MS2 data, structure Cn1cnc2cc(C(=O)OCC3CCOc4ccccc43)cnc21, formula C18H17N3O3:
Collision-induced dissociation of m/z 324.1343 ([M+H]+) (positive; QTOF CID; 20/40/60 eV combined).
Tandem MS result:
91.0553/3 [C7H7+]
93.0456/4
132.0562/20 [C7H6N3+]
134.0721/10 [C7H8N3+]
147.0814/10 [C10H11O+]
160.0514/3 [C8H6N3O+]
178.0617/100 [C8H8N3O2+]
324.1347/46 [C18H18N3O3+]
